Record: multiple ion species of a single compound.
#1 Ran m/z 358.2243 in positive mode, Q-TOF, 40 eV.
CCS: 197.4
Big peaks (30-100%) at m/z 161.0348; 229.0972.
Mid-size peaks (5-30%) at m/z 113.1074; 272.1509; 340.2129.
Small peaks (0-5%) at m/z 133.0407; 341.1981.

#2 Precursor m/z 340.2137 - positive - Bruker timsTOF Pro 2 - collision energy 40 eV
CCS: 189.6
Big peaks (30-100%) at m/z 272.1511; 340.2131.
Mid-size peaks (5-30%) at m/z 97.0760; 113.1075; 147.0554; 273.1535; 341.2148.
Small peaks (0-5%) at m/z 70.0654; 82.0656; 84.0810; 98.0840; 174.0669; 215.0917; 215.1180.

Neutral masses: 357.2170 from 358.2243 as [M+H]+; 357.2170 from 340.2137 as [M+H-H2O]+.
Formula	C19H27N5O2
Fragments	from the [M+H-H2O]+ precursor, 272.1511 C14H18N5O+; 174.0669 C9H8N3O+; 147.0554 C8H7N2O+; 113.1075 C6H13N2+; 97.0760 C5H9N2+
Smiles	CN1CCN(C(=O)c2ccc3c(c2)[nH]c(=O)n3C2CCCC2)C(CN)C1
